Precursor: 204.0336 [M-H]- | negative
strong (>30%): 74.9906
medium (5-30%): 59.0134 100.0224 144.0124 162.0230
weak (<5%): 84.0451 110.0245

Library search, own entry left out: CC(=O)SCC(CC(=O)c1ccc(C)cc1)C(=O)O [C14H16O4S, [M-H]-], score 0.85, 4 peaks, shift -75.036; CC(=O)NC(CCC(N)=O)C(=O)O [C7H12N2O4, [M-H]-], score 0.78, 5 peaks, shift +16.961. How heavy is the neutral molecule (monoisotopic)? 205.0409. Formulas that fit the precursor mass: C7H11NO4S (0.0 ppm), C10H8ClN3 (+1.0 ppm), C6H9FN3O2P (-3.7 ppm), C8H4FN5O (+4.3 ppm), C7H9ClFN3O (-4.6 ppm); 6 CHNOPSFCl formulas within 5 ppm. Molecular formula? C7H11NO4S. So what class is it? Organic acids and derivatives > Carboxylic acids and derivatives > Amino acids, peptides, and analogues. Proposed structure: OC(=O)C(CSC(C)=O)NC(C)=O. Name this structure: Dacisteine. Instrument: Orbitrap ID-X. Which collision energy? merged NCE 15/20/60.
